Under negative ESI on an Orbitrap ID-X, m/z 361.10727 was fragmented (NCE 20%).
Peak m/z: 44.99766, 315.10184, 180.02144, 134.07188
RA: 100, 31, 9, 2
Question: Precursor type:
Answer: [M+HCOO]-
Question: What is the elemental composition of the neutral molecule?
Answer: C16H17ClN4O
Question: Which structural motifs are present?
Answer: urea, benzene ring, aryl chloride
Question: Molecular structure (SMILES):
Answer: CC(NC(=O)N1CCc2nccnc2C1)c1cccc(Cl)c1
